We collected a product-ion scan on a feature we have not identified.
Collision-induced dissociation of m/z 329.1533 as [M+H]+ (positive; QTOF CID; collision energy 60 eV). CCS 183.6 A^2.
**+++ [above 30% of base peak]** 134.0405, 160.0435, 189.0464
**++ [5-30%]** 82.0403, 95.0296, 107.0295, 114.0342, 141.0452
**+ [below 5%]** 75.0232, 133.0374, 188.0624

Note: [M+H]+ assumed; M = 329.1533 - 1.0073 = 328.1460 Da.
For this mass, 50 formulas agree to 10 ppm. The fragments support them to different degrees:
C13H18F2N6O2 +0.3 ppm, 58%
C10H25ClN6O2S +3.7 ppm, 86%
C16H17FN6O +3.8 ppm, 100%
C9H25N6O3PS +4.2 ppm, 89%
C13H21FN6OS -6.5 ppm, 58%
Formula C16H17FN6O matches the most product ion signal (+3.8 ppm, 11 rings plus double bonds).
Annotated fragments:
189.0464 C10H6FN2O+, loss of C6H12N4
188.0624 C10H7FN3+, loss of C6H11N3O
160.0435 C9H5FN2+, loss of C7H13N4O
141.0452 C9H5N2+, loss of C7H13FN4O
95.0296 C6H4F+, loss of C10H14N6O
82.0403 C3H4N3+, loss of C13H14FN3O
Fragment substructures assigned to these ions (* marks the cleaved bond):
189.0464 *C(=O)c1ccn(-c2cccc(F)c2)n1
160.0435 *c1ccn(-c2cccc(F)c2)n1
141.0452 *c1cccc(-n2ccc(*)n2)c1
95.0296 *c1cccc(F)c1
All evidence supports C16H17FN6O with the connectivity CC(C)n1cnnc1CNC(=O)c1ccn(-c2cccc(F)c2)n1.
